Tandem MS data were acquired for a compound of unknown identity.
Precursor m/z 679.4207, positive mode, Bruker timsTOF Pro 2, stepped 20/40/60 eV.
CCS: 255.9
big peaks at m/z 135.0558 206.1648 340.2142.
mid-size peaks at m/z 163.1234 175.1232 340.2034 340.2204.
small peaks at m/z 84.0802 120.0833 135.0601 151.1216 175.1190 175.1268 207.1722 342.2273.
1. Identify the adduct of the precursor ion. [2M+H]+
2. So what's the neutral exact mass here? 339.2059
3. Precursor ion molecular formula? C38H51N10O2+
4. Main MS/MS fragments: 340.2142 C19H26N5O+; 206.1648 C12H20N3+; 175.1232 C11H15N2+; 163.1234 C10H15N2+; 135.0558 C7H7N2O+
5. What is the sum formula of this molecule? C19H25N5O
6. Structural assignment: Cc1cncc(NC(=O)N(C)CC2CCN(C)C2c2cccnc2)c1
